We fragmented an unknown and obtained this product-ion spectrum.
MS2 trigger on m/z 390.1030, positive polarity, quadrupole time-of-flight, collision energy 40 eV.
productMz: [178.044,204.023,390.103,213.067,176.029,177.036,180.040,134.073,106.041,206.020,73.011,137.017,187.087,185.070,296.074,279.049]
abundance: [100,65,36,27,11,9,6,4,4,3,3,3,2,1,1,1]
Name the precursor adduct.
[M+H]+
Neutral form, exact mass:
389.0946
Assign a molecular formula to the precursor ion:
C20H16N5O2S+
Base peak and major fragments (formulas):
213.067 C12H9N2O2+; 204.023 C9H6N3OS+; 178.044 C8H8N3S+
Any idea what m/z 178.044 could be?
C8H8N3S+
Neutral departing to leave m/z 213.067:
C8H7N3S
Formula:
C20H15N5O2S
Determine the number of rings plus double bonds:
16
What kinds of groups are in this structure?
amide; benzene ring; pyridine; thiazole; pyrimidine
Canonical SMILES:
Cc1nc(-c2ncccn2)sc1C(=O)Nc1ccc(Oc2cccnc2)cc1
